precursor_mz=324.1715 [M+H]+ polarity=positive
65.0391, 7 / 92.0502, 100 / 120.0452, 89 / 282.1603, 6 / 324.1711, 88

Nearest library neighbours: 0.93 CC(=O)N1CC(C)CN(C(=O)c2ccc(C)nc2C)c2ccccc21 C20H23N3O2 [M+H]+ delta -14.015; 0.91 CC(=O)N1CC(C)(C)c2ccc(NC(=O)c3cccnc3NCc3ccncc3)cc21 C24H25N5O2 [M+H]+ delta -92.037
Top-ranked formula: C19H21N3O2
Which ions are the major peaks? 282.1603 C17H20N3O+; 120.0452 C7H6NO+; 92.0502 C6H6N+
Annotation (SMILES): CC(=O)N1CC(C)CN(C(=O)c2cccnc2C)c2ccccc21
Which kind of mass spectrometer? Bruker timsTOF Pro 2
Collision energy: stepped 20/40/60 eV
Collision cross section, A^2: 173.7
